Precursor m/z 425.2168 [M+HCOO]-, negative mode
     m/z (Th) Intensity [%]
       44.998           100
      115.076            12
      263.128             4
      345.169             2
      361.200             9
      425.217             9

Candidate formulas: C18H24N10 (+0.1 ppm), C21H32O6 (-3.4 ppm), C15H30F2N6OS (+4.2 ppm); 19 CHNOPSFCl formulas within 5 ppm. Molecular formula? C21H32O6. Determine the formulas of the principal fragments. 361.200 C21H29O5-, 115.076 C6H11O2-, 44.998 CHO2-. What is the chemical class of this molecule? Organoheterocyclic compounds > Naphthofurans. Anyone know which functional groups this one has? ester; lactone; alcohol. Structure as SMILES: CCCCCC(=O)OC1C=C2C(=O)OCC2(O)C2(C)CCC(O)C(C)(C)C12. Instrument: Orbitrap ID-X. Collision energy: NCE 20%.
